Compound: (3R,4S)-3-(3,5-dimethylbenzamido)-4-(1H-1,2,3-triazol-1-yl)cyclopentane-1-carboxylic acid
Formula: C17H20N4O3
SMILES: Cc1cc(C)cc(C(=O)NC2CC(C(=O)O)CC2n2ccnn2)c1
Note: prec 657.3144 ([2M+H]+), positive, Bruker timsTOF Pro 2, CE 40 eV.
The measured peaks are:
[329.1603,1000]; [133.0657,747]; [301.1548,174]; [179.0923,68]; [80.0495,44]; [128.0715,31]; [152.0713,28]
Ion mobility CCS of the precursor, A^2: 249.6
